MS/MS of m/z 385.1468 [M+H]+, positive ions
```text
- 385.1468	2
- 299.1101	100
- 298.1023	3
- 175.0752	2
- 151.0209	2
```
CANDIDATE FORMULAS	C22H24O4S (0.0 ppm), C20H26F2OS2 (+0.5 ppm), C11H20F3N8O2P (-1.0 ppm), C9H20F4N6O6 (+3.8 ppm); 62 CHNOPSFCl formulas within 5 ppm
FORMULA	C22H24O4S
FRAGMENTS	299.1101 C18H19O2S+
CLASS	Phenylpropanoids and polyketides > Linear 1,3-diarylpropanoids > Chalcones and dihydrochalcones
SMILES	CSc1ccc(C(=O)C=Cc2cc(C)c(OC(C)(C)C(=O)O)c(C)c2)cc1
NAME	Elafibranor
INSTRUMENT	Orbitrap ID-X
COLLISION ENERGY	NCE 20%
